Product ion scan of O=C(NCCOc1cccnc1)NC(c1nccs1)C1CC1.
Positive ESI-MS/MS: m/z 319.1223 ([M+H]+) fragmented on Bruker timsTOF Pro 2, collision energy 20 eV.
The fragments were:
mz,intensity
87.056,8
138.038,78
155.065,3
224.086,100
233.075,2
